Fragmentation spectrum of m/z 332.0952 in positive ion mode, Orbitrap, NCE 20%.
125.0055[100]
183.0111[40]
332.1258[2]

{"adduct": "[M+H]+", "formula": "C17H17NO4S", "precursor_ion": "C17H18NO4S+", "fragments": "183.0111 C8H7O3S+, 125.0055 C6H5OS+", "rdbe": "10", "smiles": "Cc1ccc2c(c1)N(C(=O)COC(=O)c1ccc(C)s1)CCO2"}
